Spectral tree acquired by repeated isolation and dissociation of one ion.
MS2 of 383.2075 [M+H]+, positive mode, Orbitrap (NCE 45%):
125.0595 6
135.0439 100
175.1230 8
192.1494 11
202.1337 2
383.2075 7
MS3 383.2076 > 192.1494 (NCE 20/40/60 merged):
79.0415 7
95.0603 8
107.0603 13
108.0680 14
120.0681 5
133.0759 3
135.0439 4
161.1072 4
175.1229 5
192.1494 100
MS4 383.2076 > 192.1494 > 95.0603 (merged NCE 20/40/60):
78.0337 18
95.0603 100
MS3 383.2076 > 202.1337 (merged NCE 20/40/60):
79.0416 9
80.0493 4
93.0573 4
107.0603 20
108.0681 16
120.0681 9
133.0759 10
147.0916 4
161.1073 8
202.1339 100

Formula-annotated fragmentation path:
C21H27N4O3+ -(C10H9NO3)-> C11H18N3+ -(C6H11N)-> C5H7N2+
C21H27N4O3+ -(C9H11NO3)-> C12H16N3+
Formula	C21H26N4O3
Smiles	COc1cccc(C(=O)NCC(=O)NCC2CCN(c3ccncc3)CC2)c1
